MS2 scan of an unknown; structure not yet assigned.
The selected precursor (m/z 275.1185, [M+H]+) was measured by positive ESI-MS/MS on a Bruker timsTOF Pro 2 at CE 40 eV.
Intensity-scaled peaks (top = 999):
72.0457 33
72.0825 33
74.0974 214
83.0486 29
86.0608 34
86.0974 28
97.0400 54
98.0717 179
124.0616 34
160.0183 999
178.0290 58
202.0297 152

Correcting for [M+H]+, the parent compound comes out at 275.1185 - 1.0073 = 274.1112 Da.
Candidate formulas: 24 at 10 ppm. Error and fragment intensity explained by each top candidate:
C18H14N2O +2.2 ppm, 100%
C8H12F2N8O +3.7 ppm, 100%
C10H18N4O3S +4.6 ppm, 100%
Both C10H18N4O3S and C18H14N2O account for the product ions equally. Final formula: C10H18N4O3S (+4.6 ppm, RDBE 4).
Fragment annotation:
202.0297 C6H8N3O3S+, loss of diethylamine (C4H11N)
160.0183 C4H6N3O2S+, loss of C6H13NO
98.0717 C4H8N3+, loss of C6H11NO3S
86.0608 C4H8NO+, loss of C6H11N3O2S
74.0974 C4H12N+, loss of C6H7N3O3S
72.0825 C4H10N+, loss of C6H9N3O3S
72.0457 C3H6NO+, loss of C7H13N3O2S
Which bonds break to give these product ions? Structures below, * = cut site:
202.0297 *C(=O)CS(=O)(=O)c1nnc(CC)[nH]1
160.0183 *S(=O)(=O)c1nnc(CC)[nH]1
98.0717 *c1nnc(CC)[nH]1
74.0974 *N(CC)CC
In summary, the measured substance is CCc1nnc(S(=O)(=O)CC(=O)N(CC)CC)[nH]1, of composition C10H18N4O3S.
